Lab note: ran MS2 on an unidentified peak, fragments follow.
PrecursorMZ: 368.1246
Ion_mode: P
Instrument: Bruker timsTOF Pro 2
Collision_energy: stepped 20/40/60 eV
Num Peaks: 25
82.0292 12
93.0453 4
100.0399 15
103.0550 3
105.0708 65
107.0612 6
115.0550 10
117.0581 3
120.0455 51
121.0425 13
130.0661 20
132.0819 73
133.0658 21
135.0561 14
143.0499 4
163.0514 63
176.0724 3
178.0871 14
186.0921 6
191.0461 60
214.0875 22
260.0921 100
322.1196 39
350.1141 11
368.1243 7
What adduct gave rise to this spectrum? [M+H]+
Which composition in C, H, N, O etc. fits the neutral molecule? C19H17N3O5
Name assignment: 2-{3-[3-(furan-2-yl)-1,2,4-oxadiazol-5-yl]propanoyl}-1,2,3,4-tetrahydroisoquinoline-3-carboxylic acid
Molecular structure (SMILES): O=C(O)C1Cc2ccccc2CN1C(=O)CCc1nc(-c2ccco2)no1
